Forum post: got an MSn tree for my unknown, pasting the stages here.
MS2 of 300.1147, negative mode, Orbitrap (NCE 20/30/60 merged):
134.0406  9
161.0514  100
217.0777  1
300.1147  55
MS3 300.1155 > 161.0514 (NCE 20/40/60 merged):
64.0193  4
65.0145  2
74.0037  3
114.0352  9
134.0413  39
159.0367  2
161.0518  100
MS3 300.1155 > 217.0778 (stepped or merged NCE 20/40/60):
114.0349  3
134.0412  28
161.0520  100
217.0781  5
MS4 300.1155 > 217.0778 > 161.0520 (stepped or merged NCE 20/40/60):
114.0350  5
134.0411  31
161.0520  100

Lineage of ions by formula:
C16H15FN3O2- -(C7H9NO2)-> C9H6FN2-
C16H15FN3O2- -(C4H5NO)-> C12H10FN2O- -(C3H4O)-> C9H6FN2-
1. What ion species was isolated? [M-H]-
2. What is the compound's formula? C16H16FN3O2
3. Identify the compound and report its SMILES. CC(C(=O)Nc1cnc2c(F)cccc2c1)C1CCC(=O)N1
